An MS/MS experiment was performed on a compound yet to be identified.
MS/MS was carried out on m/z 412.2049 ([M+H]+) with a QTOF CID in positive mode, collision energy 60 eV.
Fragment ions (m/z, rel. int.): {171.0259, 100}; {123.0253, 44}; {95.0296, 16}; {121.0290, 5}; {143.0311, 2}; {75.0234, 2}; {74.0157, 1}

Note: [M+H]+ assumed; M = 412.2049 - 1.0073 = 411.1976 Da.
Of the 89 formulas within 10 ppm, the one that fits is C20H27F2N3O4 (+1.6 ppm, RDBE 8).
Can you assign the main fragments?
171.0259 C8H5F2O2+, loss of C12H23N3O2
95.0296 C6H4F+, loss of C14H24FN3O4
Substructure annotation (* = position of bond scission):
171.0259 *C(=O)c1ccccc1OC(F)F
Spectrum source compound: COCCN1CCN(C(=O)C2CCCN2C(=O)c2ccccc2OC(F)F)CC1, C20H27F2N3O4.
